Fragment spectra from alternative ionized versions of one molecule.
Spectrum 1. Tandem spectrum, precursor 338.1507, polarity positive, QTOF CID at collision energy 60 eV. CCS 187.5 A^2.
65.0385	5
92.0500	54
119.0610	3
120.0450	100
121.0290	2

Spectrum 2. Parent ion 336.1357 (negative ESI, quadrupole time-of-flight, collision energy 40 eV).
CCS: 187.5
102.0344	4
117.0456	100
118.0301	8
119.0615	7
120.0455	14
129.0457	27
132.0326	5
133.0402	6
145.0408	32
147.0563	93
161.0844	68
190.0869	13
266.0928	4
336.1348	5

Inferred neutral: 337.1434 from 338.1507 as [M+H]+, 337.1430 from 336.1357 as [M-H]-
1. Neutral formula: C19H19N3O3
2. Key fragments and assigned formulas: from the [M+H]+ precursor, 120.0450 C7H6NO+; 92.0500 C6H6N+
3. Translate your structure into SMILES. CCCC(=O)Nc1ccc(C(=O)N2CC(=O)Nc3ccccc32)cc1
